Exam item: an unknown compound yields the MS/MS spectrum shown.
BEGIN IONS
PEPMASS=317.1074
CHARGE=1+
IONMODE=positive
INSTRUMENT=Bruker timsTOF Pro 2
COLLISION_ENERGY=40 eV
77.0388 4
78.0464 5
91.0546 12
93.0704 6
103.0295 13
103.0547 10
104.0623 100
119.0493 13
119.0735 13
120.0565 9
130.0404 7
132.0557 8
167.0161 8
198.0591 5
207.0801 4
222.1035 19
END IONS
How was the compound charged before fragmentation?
[M+H]+
Q: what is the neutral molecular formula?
C15H16N4O2S
Substructures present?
aniline nitrogen, nitrile, sulfonamide, benzene ring, pyridine
Can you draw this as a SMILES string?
CNS(=O)(=O)Cc1ccc(CNc2ccc(C#N)cn2)cc1
